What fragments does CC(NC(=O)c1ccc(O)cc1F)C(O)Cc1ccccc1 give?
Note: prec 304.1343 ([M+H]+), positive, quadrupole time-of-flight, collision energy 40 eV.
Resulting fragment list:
83.030 5
91.055 27
111.024 3
116.062 2
131.086 19
139.019 100
148.112 6
148.115 3
